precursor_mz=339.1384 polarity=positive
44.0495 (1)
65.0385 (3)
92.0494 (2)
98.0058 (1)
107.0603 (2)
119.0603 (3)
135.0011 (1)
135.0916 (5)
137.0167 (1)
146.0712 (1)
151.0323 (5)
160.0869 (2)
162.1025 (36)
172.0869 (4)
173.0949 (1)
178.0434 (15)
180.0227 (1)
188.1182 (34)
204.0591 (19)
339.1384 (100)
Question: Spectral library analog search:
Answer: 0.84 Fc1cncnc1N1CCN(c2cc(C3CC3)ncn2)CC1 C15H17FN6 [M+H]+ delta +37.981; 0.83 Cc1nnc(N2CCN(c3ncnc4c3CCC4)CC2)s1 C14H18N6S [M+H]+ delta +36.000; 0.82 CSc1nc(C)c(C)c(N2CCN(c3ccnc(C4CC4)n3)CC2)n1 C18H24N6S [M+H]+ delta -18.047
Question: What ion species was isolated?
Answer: [M+H]+
Question: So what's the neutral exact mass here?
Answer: 338.1314
Question: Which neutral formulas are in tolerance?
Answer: C17H18N6S (-0.7 ppm), C11H17F3N6O3 (-0.9 ppm), C9H22N8O2S2 (+1.2 ppm), C15H27ClO4S (-2.2 ppm); 33 CHNOPSFCl formulas within 5 ppm
Question: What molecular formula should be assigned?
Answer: C17H18N6S
Question: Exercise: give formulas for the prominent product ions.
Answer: 204.0591 C10H10N3S+, 188.1182 C11H14N3+, 178.0434 C8H8N3S+, 172.0869 C10H10N3+, 162.1025 C9H12N3+
Question: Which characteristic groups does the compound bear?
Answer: pyridine; piperazine; thiazole; pyrimidine
Question: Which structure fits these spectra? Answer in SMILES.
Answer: c1cc2sc(N3CCN(c4ncnc5c4CCC5)CC3)nc2cn1
Question: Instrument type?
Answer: Orbitrap ID-X, MSn scans merged into one pseudo-MS2
Question: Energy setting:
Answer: merged NCE 20/40/45/60
